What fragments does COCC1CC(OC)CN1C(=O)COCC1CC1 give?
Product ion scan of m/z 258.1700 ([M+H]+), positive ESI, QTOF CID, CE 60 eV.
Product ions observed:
tall (above 30% of base peak) | 82.0654
medium (5-30%) | 67.0419 / 67.0552 / 71.0496 / 80.0496 / 114.0922
short (below 5%) | 68.0510 / 70.0286 / 81.0580 / 94.0644 / 97.0660
Collision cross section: 158.1
